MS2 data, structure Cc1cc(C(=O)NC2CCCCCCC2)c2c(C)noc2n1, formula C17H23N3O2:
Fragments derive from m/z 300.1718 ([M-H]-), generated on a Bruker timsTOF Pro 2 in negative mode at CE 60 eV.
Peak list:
m/z 65.003: 100
m/z 78.035: 20
m/z 106.031: 83
m/z 107.037: 45
m/z 133.041: 4
m/z 145.040: 2
m/z 147.058: 4
m/z 160.052: 6
m/z 161.061: 2
m/z 190.063: 5
Ion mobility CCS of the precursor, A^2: 177.6
